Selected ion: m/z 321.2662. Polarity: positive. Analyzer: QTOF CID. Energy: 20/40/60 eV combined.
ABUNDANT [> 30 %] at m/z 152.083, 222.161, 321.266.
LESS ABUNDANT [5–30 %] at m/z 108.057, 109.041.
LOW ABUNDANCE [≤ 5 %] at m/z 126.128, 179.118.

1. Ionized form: [M+H]+
2. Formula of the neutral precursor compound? C18H32N4O
3. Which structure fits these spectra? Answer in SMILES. CCC(CC)n1nc(C(=O)NCCN2CCCCC2C)cc1C
